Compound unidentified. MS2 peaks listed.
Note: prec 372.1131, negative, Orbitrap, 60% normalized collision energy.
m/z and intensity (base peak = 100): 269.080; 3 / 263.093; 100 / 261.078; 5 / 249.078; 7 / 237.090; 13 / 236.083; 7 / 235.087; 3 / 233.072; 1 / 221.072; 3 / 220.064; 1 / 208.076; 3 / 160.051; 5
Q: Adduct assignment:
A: [M-H]-
Q: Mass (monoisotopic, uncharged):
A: 373.1209
Q: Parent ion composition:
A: C17H18N5O3S-
Q: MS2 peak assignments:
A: 263.093 C15H11N4O-; 249.078 C14H9N4O-
Q: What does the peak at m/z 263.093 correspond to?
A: C15H11N4O-
Q: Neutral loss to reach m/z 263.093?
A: C2H7NO2S
Q: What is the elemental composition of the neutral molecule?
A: C17H19N5O3S
Q: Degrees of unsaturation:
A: 11
Q: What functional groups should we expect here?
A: sulfonamide; benzene ring; pyrazole; pyrimidine
Q: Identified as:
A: N~6~,N~6~-DIMETHYL-9-OXO-2-PHENYL-5,7,8,9-TETRAHYDROPYRAZOLO[1,5-A]PYRIDO[3,4-D]PYRIMIDINE-6(1H)-SULFONAMIDE
Q: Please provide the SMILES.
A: c1ccccc1-c1cc2nc3c(c(=O)n2[nH]1)CCN(S(=O)(=O)N(C)C)C3
